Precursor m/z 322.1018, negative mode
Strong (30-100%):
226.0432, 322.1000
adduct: [M-H]-
candidate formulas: C18H17N3OS (-0.5 ppm), C12H16F3N3O4 (-0.7 ppm), C7H20ClF2N7OS (-4.9 ppm); 26 CHNOPSFCl formulas within 5 ppm
formula: C18H17N3OS
groups: amide; benzene ring; pyridine; thiazole
smiles: O=C(Nc1ccc(-c2nc3cccnc3s2)cc1)C1CCCC1
instrument: Orbitrap ID-X
collision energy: stepped or merged NCE 20/60
